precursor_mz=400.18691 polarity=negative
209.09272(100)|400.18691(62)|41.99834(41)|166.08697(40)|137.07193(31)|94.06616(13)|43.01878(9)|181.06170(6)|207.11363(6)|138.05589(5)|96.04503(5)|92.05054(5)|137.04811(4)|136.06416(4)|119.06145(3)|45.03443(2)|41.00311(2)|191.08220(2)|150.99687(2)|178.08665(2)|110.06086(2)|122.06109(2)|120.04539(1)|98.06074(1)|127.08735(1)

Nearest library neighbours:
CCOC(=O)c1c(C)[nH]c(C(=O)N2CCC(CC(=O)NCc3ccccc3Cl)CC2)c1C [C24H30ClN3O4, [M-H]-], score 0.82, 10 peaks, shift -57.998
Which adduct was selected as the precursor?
[M-H]-
Possible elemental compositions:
C12H26F3N9OS (+2.2 ppm), C21H27N3O5 (-2.2 ppm), C9H24F5N9O3 (+4.9 ppm); 41 CHNOPSFCl formulas within 5 ppm
State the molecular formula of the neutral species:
C21H27N3O5
The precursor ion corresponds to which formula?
C21H26N3O5-
Lost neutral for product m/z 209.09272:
C11H13NO2
Assigned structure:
CCOC(=O)c1c(C)[nH]c(C(=O)N2CCCC(C(=O)NCc3ccco3)C2)c1C
What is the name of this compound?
ETHYL 5-(3-{[(FURAN-2-YL)METHYL]CARBAMOYL}PIPERIDINE-1-CARBONYL)-2,4-DIMETHYL-1H-PYRROLE-3-CARBOXYLATE
Instrument:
Orbitrap ID-X, MSn scans merged into one pseudo-MS2
CE:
stepped or merged NCE 20/40/45/60
